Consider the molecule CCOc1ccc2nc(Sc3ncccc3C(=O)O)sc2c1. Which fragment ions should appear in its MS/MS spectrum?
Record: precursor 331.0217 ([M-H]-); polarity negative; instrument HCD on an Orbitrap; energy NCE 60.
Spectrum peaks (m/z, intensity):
# tall
164.9878 / 214.0192 / 257.9911 [C12H6N2OS2-]
# medium
57.9750 / 136.9931 [C6H3NOS-] / 180.9649 [C7H3NOS2-] / 225.0114 / 256.9833 [C12H5N2OS2-]
